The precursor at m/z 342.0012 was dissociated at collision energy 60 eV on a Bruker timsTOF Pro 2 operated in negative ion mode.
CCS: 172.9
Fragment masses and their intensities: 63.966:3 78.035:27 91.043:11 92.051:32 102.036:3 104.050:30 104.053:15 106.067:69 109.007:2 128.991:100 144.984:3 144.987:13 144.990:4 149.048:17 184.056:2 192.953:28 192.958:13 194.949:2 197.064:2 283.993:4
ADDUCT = [M-H]-
CANDIDATE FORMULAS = C14H11ClFNO4S (+1.0 ppm), C13H14NO4PS2 (-5.0 ppm), C9H9Cl2F2N5O3 (+10.0 ppm); 109 CHNOPSFCl formulas within 10 ppm
FORMULA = C14H11ClFNO4S
SMILES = O=C(O)Cc1ccc(NS(=O)(=O)c2cc(F)cc(Cl)c2)cc1
